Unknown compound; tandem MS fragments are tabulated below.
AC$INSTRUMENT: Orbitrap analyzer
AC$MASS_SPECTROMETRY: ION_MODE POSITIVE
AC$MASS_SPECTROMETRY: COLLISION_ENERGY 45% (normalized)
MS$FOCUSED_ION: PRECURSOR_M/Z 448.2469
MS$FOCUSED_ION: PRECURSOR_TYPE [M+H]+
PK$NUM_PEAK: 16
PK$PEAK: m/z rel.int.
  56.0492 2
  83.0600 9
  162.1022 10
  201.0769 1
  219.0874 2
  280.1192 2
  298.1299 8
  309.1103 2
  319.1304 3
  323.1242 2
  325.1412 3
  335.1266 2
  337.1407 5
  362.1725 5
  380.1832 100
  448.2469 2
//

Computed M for [M+H]+: 448.2469 - 1.0073 = 447.2396
Got 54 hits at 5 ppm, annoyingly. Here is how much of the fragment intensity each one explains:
C22H34N5O3P -0.7 ppm, 94%
C14H38N7O5PS +0.8 ppm, 89%
C19H32F3N7S +0.9 ppm, 92%
C21H38FN3O2S2 +1.5 ppm, 92%
C24H29N7O2 +3.0 ppm, 100%
m/z 323.1242 cannot arise from C22H34N5O3P, but from C24H29N7O2 it is readily C16H15N6O2+.
We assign C24H29N7O2, which fits the MS/MS peaks best (+3.0 ppm; RDBE = 14).
The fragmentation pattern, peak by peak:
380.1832 C19H22N7O2+, loss of C5H8
362.1725 C19H20N7O+, loss of C5H10O
337.1407 C17H17N6O2+, loss of C7H13N
162.1022 C9H12N3+, loss of C15H18N4O2
83.0600 C4H7N2+, loss of C20H23N5O2
Rough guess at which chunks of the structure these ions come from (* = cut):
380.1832 *n1c(=O)c(C(C)=O)c(C)c2cnc(Nc3ccc(N4CCNCC4)cn3)nc21
162.1022 *c1ccc(N2CCNCC2)cn1
83.0600 *N1CCNCC1
Answer: Palbociclib; C24H29N7O2; CC(=O)c1c(C)c2cnc(Nc3ccc(N4CCNCC4)cn3)nc2n(C2CCCC2)c1=O
